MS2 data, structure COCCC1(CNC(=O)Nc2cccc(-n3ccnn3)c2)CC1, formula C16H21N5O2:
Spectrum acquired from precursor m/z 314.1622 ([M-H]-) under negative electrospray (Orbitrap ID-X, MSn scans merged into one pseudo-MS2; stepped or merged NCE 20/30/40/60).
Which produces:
ProductMz = 40.0191,91.0427,104.0380,130.0537,131.0615,159.0672,314.1620
RelativeIntensity = 5,4,10,37,12,100,5
annotation = C2H2N-,C6H5N-,C6H4N2-,C8H6N2-,C8H7N2-,C8H7N4-,C16H20N5O2-
